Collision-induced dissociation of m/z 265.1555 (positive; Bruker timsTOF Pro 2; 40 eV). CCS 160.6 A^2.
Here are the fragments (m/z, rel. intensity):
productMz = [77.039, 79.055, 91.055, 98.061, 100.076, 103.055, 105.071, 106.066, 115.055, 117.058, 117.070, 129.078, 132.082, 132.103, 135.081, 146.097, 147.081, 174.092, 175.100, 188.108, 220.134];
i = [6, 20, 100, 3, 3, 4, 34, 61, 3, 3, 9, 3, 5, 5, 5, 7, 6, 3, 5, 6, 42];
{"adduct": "[M+H]+", "formula": "C14H20N2O3", "smiles": "COCC1CN(C(=O)C(N)c2ccccc2)CCO1"}
